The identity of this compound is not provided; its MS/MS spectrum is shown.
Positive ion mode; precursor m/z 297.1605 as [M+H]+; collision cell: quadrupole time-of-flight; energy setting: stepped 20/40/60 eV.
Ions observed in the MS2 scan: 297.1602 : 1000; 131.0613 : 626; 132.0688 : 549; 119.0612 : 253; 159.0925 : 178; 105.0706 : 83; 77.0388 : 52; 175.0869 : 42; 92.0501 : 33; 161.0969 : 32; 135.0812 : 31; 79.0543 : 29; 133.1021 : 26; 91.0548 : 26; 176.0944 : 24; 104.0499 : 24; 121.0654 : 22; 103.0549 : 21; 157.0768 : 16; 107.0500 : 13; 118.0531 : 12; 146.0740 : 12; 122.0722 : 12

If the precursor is [M+H]+, then M = 297.1605 - 1.0073 = 296.1532 Da.
24 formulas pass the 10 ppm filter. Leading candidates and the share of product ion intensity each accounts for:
C15H21FN2O3 -1.3 ppm, 99%
C18H20N2O2 +2.5 ppm, 99%
C13H21ClN6 +5.4 ppm, 99%
C11H17FN8O +7.7 ppm, 100%
C15H24N2O2S -8.9 ppm, 99%
C18H20N2O2 and C11H17FN8O explain the fragments about equally well. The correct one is C18H20N2O2 (+2.5 ppm, RDBE 10).
Annotated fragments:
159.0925 C10H11N2+, loss of C8H10O2
132.0688 C8H8N2+, loss of C10H13O2
131.0613 C8H7N2+, loss of C10H14O2
119.0612 C7H7N2+, loss of C11H14O2
105.0706 C8H9+, loss of C10H12N2O2
Structural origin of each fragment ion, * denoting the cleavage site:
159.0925 *CC(*)Cn1cnc2ccccc21
132.0688 *Cn1cnc2ccccc21
131.0613 *Cn1cnc2ccccc21
119.0612 *n1cnc2ccccc21
Matched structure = 1-(1H-1,3-benzodiazol-1-yl)-3-(2,5-dimethylphenoxy)propan-2-ol, C18H20N2O2, Cc1ccc(C)c(OCC(O)Cn2cnc3ccccc32)c1
